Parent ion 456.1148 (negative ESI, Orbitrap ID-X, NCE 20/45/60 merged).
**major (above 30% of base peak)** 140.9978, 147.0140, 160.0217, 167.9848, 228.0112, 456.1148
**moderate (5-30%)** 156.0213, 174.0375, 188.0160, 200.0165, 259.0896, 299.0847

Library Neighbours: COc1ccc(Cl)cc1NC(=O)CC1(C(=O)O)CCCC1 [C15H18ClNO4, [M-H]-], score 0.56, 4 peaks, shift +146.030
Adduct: [M-H]-
Candidate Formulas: C23H24ClN3O3S (-1.3 ppm), C13H25Cl2F4N7S (+3.4 ppm), C15H31Cl2F2N3O2S2 (+3.9 ppm), C18H20N9O2PS (+4.9 ppm); 153 CHNOPSFCl formulas within 5 ppm
Formula: C23H24ClN3O3S
Smiles: C1CCCN1C(=O)Cn1cc(SCC(=O)Nc2cc(Cl)ccc2OC)c2ccccc21
